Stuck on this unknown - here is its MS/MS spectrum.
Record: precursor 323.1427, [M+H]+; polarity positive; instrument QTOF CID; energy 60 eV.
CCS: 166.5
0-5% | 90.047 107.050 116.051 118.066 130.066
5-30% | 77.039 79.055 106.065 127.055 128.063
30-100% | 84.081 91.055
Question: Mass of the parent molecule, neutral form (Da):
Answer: 322.1351
Question: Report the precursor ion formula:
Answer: C16H23N2O3S+
Question: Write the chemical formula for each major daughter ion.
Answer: 106.065 C7H8N+; 91.055 C7H7+; 90.047 C7H6+; 84.081 C5H10N+; 79.055 C6H7+; 77.039 C6H5+
Question: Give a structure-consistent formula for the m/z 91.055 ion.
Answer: C7H7+
Question: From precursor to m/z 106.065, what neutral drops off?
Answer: C9H15NO3S
Question: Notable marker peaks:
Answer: 91.055 = benzyl/tropylium; 84.081 = tetrahydropyridinium (piperidine type); 77.039 = phenyl
Question: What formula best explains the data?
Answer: C16H22N2O3S
Question: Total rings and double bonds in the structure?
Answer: 7
Question: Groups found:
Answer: amide, sulfonamide, benzene ring, piperidine
Question: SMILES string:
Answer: O=C(NCc1cccc(S(=O)(=O)N2CCCCC2)c1)C1CC1
